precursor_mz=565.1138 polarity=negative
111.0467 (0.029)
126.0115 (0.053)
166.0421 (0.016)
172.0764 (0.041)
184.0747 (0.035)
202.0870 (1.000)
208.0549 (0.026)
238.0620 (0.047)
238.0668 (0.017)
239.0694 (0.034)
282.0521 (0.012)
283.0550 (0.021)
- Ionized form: [2M-H]-
- What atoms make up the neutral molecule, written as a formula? C13H14ClNO4
- SMILES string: O=C(CC1CCOC1)Nc1ccc(Cl)c(C(=O)O)c1
- Give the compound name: 2-chloro-5-[2-(oxolan-3-yl)acetamido]benzoic acid
- Which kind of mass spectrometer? Bruker timsTOF Pro 2
- Energy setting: 60 eV
- Collision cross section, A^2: 231.9
